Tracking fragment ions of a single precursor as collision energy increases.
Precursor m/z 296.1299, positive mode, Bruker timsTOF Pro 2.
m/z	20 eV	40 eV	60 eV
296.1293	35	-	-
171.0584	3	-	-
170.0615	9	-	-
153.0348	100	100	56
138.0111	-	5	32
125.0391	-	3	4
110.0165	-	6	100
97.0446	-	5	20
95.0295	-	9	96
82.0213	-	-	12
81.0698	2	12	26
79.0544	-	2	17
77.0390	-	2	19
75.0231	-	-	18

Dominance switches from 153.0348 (C8H6FO2+) to 110.0165 (C6H3FO+) across the collision energy range.
adduct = [M+H]+
fragments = 153.0348 C8H6FO2+; 138.0111 C7H3FO2+; 110.0165 C6H3FO+; 97.0446 C6H6F+; 95.0295 C6H4F+; 82.0213 C5H3F+; 81.0698 C6H9+; 79.0544 C6H7+
formula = C15H18FNO4
name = 4-(5-fluoro-2-methoxybenzamido)cyclohexane-1-carboxylic acid
smiles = COc1ccc(F)cc1C(=O)NC1CCC(C(=O)O)CC1
